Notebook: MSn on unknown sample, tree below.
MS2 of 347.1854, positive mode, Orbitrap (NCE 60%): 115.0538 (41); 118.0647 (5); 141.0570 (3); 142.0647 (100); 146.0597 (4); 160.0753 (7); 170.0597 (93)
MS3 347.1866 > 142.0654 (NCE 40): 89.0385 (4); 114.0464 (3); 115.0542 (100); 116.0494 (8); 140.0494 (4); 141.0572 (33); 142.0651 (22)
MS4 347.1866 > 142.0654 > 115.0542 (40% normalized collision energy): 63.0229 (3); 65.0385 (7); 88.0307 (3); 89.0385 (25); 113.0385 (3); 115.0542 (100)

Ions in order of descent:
C21H23N4O+ -(C11H15N3O)-> C10H8N+ -(CHN)-> C9H7+
Q: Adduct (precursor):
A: [M+H]+
Q: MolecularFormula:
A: C21H22N4O
Q: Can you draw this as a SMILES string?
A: c1cc(C(=O)N2C3CCC2CC(n2cccn2)C3)ccc1-n1cccc1
